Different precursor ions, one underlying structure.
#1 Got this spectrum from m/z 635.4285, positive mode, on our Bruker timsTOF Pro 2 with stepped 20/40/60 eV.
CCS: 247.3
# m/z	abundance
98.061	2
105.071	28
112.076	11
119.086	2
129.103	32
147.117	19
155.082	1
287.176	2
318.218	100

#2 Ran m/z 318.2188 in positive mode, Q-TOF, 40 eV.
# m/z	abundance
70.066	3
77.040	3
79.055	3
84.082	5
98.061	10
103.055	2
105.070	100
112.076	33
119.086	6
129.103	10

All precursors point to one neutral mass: 317.2106 from 635.4285 as [2M+H]+, 317.2115 from 318.2188 as [M+H]+.
Chemical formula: C18H27N3O2. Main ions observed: from the [2M+H]+ precursor, 318.218 C18H28N3O2+, 147.117 C11H15+, 129.103 C6H13N2O+, 112.076 C6H10NO+, 105.071 C8H9+. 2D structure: CC(C)Cc1ccccc1CNC(=O)NC1CCC(=O)N(C)C1.
